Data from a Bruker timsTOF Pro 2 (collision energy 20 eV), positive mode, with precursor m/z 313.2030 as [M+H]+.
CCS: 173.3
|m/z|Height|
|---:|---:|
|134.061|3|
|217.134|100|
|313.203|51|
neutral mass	312.1950
candidate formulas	C18H24N4O (+2.3 ppm), C8H22F2N10O (+3.6 ppm), C18H32S2 (+3.8 ppm), C13H30FN2O3P (-6.7 ppm); 20 CHNOPSFCl formulas within 10 ppm
formula	C18H24N4O
fragments	217.134 C13H17N2O+, 134.061 C8H8NO+
name	3-({2-[(3,5-dimethyl-1H-pyrazol-1-yl)methyl]pyrrolidin-1-yl}methyl)benzamide
smiles	c1ccc(CN2CCCC2Cn2nc(C)cc2C)cc1C(N)=O
